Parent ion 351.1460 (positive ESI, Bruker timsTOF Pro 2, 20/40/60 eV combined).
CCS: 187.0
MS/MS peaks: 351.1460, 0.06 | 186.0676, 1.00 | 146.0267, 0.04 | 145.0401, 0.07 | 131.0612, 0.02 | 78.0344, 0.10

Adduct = [M+H]+
Neutral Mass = 350.1379
Precursor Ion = C19H19N4O3+
Fragments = 186.0676 C10H8N3O+; 78.0344 C5H4N+
Formula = C19H18N4O3
Rdbe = 13
Groups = ester; amide; benzene ring; pyridine; pyrazole
Smiles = CCOC(=O)c1ccccc1NC(=O)c1cnn(-c2ccccn2)c1C
